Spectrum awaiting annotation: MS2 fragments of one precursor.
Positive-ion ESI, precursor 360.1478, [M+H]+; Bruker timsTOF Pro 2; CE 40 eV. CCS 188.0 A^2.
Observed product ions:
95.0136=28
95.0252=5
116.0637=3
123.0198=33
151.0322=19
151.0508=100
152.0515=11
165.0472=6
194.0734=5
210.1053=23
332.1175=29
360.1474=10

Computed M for [M+H]+: 360.1478 - 1.0073 = 359.1405
Got 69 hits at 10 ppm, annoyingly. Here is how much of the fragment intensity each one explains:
C19H22ClN3O2 +1.3 ppm, 100%
C18H22N3O3P +1.8 ppm, 100%
C17H21N5O2S -3.0 ppm, 100%
Both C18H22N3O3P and C19H22ClN3O2 rationalize the MS/MS pattern to the same extent, and the correct formula is C19H22ClN3O2 (+1.3 ppm, RDBE 10).
Observed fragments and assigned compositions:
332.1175 C17H19ClN3O2+, loss of ethylene (C2H4)
210.1053 C12H17ClN+, loss of C7H6N2O2
194.0734 C11H13ClN+, loss of C8H10N2O2
165.0472 C10H10Cl+, loss of C9H13N3O2
151.0508 C7H7N2O2+, loss of C12H16ClN
151.0322 C9H8Cl+, loss of C10H15N3O2
Proposed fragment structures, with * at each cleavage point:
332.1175 *n1nc(C(=O)N2CCC(C)(c3cccc(Cl)c3)CC2)ccc1=O
210.1053 *N1CCC(C)(c2cccc(Cl)c2)CC1
194.0734 *N1CCC(*)(c2cccc(Cl)c2)CC1
151.0508 *C(=O)c1ccc(=O)n(CC)n1
This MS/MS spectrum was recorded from CCn1nc(C(=O)N2CCC(C)(c3cccc(Cl)c3)CC2)ccc1=O, which has the formula C19H22ClN3O2.
